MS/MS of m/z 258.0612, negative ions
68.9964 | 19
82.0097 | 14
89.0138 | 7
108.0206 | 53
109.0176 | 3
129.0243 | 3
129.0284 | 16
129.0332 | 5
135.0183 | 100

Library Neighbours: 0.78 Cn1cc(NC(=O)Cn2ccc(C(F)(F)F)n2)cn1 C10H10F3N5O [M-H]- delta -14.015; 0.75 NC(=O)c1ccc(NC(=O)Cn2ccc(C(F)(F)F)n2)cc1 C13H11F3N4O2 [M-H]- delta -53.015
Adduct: [M-H]-
Formula: C9H8F3N5O
Fragments: 135.0183 C4H2F3N2-; 108.0206 C4H2N3O-; 68.9964 CF3-
Smiles: O=C(Cn1ccc(C(F)(F)F)n1)Nc1cn[nH]c1
Instrument: Bruker timsTOF Pro 2
Collision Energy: 60 eV
Ccs: 151.8
